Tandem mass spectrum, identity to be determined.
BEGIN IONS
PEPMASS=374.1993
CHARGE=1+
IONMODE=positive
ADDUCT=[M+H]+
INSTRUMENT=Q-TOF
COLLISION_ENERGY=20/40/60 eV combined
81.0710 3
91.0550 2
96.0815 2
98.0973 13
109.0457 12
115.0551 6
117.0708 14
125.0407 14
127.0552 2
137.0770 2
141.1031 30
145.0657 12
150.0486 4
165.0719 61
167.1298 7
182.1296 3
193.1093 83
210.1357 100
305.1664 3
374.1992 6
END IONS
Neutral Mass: 373.1914
Formula: C19H24FN5O2
Rdbe: 10
Smiles: C1(NC(=O)N2CCCC(Cn3ccnn3)C2)CCCOc2c(F)cccc21
Name: N-(9-fluoro-2,3,4,5-tetrahydro-1-benzoxepin-5-yl)-3-[(1H-1,2,3-triazol-1-yl)methyl]piperidine-1-carboxamide
